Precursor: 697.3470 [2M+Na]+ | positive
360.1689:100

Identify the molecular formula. C20H23N3O2
Which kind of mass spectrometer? Bruker timsTOF Pro 2
Energy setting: 20/40/60 eV combined
CCS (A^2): 267.8
